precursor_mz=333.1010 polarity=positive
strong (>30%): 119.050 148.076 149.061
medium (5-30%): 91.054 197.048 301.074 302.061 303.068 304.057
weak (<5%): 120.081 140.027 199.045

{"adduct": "[M+H]+", "neutral_mass": "332.0928", "formula": "C17H17ClN2O3", "fragments": "149.061 C9H9O2+, 148.076 C9H10NO+, 119.050 C8H7O+", "diagnostic_ions": "91.054 = benzyl/tropylium", "groups": "ester; amide; methoxy; aniline nitrogen; benzene ring; aryl chloride", "smiles": "CNC(=O)c1ccc(NCc2cccc(C(=O)OC)c2)cc1Cl", "instrument": "Bruker timsTOF Pro 2", "collision_energy": "40 eV", "ccs": "178.0"}
